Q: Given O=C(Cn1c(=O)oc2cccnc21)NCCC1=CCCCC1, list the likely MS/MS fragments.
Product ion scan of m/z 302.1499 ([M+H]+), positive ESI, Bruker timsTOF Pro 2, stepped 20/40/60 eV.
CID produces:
67.0547;0.06 C5H7+
81.0705;0.02 C6H9+
82.0292;0.17 C4H4NO+
94.0292;0.03 C5H4NO+
109.1016;0.05 C8H13+
123.0559;0.75 C6H7N2O+
194.0567;1.00 C8H8N3O3+
302.1503;0.26 C16H20N3O3+
Ion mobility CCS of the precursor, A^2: 170.0
